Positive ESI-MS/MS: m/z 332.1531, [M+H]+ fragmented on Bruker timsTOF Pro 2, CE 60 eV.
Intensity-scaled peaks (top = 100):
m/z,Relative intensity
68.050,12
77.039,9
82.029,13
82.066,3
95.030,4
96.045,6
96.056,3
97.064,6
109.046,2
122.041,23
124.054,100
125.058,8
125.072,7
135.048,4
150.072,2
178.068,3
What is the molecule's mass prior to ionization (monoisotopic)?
331.1445
Composition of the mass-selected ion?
C16H19FN5O2+
Which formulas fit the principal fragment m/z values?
135.048 C8H6FN+; 122.041 C7H5FN+; 97.064 C6H9O+; 96.056 C4H6N3+; 95.030 C6H4F+; 68.050 C4H6N+
Calculated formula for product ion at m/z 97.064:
C6H9O+
Precursor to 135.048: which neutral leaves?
C8H13N4O2
Key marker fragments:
109.046 = fluorobenzyl
Suggest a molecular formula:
C16H18FN5O2
IHD?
10
Functional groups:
amide, lactam, benzene ring, aryl fluoride
Elucidated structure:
C1CC(N(C)C(=O)Cc2cnnn2C)C(=O)N1c1ccccc1F
